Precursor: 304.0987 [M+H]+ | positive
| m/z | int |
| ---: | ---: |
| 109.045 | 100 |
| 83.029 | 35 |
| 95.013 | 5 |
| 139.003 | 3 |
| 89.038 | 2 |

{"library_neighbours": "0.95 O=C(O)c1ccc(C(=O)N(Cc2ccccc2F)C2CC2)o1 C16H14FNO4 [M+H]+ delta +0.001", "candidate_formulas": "C7H16F2N5O4P (+2.1 ppm), C16H14FNO4 (+2.4 ppm), C9H11F2N7O3 (+7.5 ppm), C9H23ClN3O2PS (-7.6 ppm); 50 CHNOPSFCl formulas within 10 ppm", "formula": "C16H14FNO4", "smiles": "Fc1cccc(CN(C(=O)c2ccc(C(=O)O)o2)C2CC2)c1", "instrument": "Bruker timsTOF Pro 2", "collision_energy": "60 eV", "ccs": "167.2"}
